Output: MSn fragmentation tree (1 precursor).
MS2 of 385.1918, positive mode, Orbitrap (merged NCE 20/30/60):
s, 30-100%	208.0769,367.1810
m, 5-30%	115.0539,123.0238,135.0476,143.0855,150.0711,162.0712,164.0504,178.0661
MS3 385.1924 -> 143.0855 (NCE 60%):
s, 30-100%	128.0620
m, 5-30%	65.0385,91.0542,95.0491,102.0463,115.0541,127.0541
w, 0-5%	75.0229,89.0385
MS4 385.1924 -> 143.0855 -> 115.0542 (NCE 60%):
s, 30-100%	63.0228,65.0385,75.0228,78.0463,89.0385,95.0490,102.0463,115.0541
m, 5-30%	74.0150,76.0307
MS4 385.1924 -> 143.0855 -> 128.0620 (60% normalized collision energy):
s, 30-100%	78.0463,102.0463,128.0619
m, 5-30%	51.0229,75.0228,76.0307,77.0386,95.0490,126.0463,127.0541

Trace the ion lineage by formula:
C22H26FN2O3+ -(C11H15FN2O3)-> C11H11+ -(C2H4)-> C9H7+
C22H26FN2O3+ -(C11H15FN2O3)-> C11H11+ -(CH3)-> C10H8+
adduct	[M+H]+
formula	C22H25FN2O3
smiles	O=C(NCC1(C(O)c2ccccc2)CC1)c1cc(F)ccc1N1CCOCC1
